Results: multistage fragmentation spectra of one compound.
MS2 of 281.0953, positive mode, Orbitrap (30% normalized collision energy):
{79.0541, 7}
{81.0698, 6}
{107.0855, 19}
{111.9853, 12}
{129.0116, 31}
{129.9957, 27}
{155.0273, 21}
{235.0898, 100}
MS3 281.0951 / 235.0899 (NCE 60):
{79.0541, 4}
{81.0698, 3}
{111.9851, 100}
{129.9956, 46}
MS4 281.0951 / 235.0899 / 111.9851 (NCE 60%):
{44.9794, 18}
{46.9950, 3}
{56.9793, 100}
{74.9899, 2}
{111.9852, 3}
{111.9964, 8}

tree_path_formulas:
C13H17N2O3S+, minus CH2O2 gives C12H15N2OS+, minus C8H13N gives C4H2NOS+
ADDUCT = [M+H]+
FORMULA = C13H16N2O3S
SMILES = C1CCC2CC(C(=O)O)N(C(=O)c3cscn3)C2C1
NAME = 1-(1,3-thiazole-4-carbonyl)-octahydro-1H-indole-2-carboxylic acid
